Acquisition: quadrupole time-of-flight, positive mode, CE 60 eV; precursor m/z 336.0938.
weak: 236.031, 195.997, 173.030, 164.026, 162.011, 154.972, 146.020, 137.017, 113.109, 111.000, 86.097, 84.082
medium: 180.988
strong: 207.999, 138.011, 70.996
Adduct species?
[M+H]+
From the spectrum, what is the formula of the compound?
C16H18ClN3OS
Report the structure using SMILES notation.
n1c(CN2CCCNC(=O)C2C)csc1-c1ccc(Cl)cc1
Can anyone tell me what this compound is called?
4-{[2-(4-chlorophenyl)-1,3-thiazol-4-yl]methyl}-3-methyl-1,4-diazepan-2-one
